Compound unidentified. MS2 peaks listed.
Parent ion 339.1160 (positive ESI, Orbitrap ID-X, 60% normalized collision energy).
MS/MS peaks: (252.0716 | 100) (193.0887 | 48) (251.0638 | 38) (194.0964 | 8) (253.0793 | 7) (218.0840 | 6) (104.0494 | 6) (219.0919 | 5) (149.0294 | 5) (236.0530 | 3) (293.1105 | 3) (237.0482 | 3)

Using [M+H]+, the arithmetic 339.1160 - 1.0073 gives 338.1087 Da for M.
39 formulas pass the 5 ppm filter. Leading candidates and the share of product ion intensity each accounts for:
C11H14N8O5 0.0 ppm, 71%
C19H18N2O2S -0.5 ppm, 100%
C9H16F2N8O2S +0.7 ppm, 98%
C13H17F3N2O5 -0.7 ppm, 72%
C12H15FN8OS +4.0 ppm, 99%
Unlike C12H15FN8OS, C19H18N2O2S can explain m/z 293.1105, namely as C18H17N2S+.
C19H18N2O2S was retained as the molecular formula: -0.5 ppm, RDBE 12, best fragment agreement.
Fragment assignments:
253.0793 C15H13N2S+, loss of C4H6O2
252.0716 C15H12N2S+, loss of C4H7O2
251.0638 C15H11N2S+, loss of C4H8O2
219.0919 C15H11N2+, loss of C4H8O2S
218.0840 C15H10N2+, loss of C4H9O2S
Identification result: 2-[(4,5-diphenyl-1H-imidazol-2-yl)sulfanyl]butanoic acid (C19H18N2O2S) with SMILES CCC(Sc1nc(-c2ccccc2)c(-c2ccccc2)[nH]1)C(=O)O.
